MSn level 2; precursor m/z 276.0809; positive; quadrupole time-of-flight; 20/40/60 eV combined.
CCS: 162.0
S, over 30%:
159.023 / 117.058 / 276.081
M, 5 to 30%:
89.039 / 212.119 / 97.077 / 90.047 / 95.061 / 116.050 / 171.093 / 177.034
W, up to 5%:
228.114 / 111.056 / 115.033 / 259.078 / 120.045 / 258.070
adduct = [M+H]+
formula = C13H13N3O2S
name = N-(3-ethynylphenyl)-1,2-dimethyl-1H-imidazole-4-sulfonamide
smiles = c1(C)nc(S(=O)(=O)Nc2cccc(C#C)c2)cn1C
